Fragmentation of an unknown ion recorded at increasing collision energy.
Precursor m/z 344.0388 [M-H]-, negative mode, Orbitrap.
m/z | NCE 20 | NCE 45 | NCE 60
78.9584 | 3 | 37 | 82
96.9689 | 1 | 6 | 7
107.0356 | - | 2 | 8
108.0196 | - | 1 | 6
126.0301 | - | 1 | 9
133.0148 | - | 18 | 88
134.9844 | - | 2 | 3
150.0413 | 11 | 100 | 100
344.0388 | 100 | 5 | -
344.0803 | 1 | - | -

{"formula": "C10H12N5O7P", "smiles": "O1C2C(COP1(=O)O)OC(N1C=NC3C(=O)N=C(N)N=C31)C2O"}
